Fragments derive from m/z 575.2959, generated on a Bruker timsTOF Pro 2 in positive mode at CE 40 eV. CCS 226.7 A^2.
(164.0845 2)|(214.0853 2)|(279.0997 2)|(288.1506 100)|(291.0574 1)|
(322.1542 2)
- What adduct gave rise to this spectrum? [2M+H]+
- Chemical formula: C16H18FN3O
